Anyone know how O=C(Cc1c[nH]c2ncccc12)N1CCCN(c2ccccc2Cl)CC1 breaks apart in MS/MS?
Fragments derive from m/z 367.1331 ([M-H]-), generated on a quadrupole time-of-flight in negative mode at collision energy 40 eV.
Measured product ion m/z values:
{"MZ": [129.0463, 131.0611, 143.0634, 157.0415, 339.1332, 367.1327],
 "h": [63, 9, 2, 21, 6, 100],
 "ion": ["C8H5N2-", "C8H7N2-", "", "C9H5N2O-", "", "C20H20ClN4O-"]}
